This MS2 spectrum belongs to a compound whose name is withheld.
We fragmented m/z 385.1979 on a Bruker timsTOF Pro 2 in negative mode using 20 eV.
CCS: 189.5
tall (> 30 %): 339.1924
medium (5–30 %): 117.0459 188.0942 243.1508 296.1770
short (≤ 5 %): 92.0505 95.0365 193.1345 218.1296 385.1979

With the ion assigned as [M+HCOO]-, the free molecule has mass 385.1979 - 44.9982 = 340.1997.
33 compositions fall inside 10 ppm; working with C18H24N6O (-4.3 ppm; RDBE 10).
Going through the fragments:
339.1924 C18H23N6O-, loss of formic acid from the adduct (CH2O2)
193.1345 C11H17N2O-, loss of C8H8N4O2
188.0942 C9H10N5-, loss of C10H15NO3
Suggested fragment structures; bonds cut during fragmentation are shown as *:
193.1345 *C(C)NC(=O)NCCC1=CCCCC1
188.0942 *NC(C)c1nnnn1-c1ccccc1
Verdict: CC(NC(=O)NCCC1=CCCCC1)c1nnnn1-c1ccccc1 (formula C18H24N6O).
